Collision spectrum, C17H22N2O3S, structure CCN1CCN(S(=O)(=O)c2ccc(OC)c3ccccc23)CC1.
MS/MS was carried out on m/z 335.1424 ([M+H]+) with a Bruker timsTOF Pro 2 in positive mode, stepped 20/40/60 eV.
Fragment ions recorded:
72.0808	25	C4H10N+
99.0918	10	C5H11N2+
113.1076	21	C6H13N2+
114.0466	10	C9H6+
127.0545	16	C10H7+
142.0417	12	C10H6O+
145.0651	13	C10H9O+
157.0653	44	C11H9O+
173.0602	41
221.0272	10	C11H9O3S+
335.1427	100	C17H23N2O3S+
